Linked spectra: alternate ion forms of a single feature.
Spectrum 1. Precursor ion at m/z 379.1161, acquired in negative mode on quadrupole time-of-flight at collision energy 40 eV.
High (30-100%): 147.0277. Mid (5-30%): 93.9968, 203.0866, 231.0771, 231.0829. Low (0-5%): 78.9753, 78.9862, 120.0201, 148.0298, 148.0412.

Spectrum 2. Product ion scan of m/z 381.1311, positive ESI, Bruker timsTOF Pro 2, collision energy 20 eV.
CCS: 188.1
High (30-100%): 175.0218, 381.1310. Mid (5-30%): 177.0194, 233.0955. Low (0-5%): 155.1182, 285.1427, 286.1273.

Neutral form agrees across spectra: 380.1234 from 379.1161 as [M-H]-, 380.1238 from 381.1311 as [M+H]+.
{"formula": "C18H24N2O3S2", "fragments": "from the [M+H]+ precursor, 286.1273 C17H20NOS+, 233.0955 C9H17N2O3S+, 175.0218 C10H7OS+", "smiles": "Cc1ccc2sc(C(=O)N3CCCCC3CCNS(C)(=O)=O)cc2c1"}
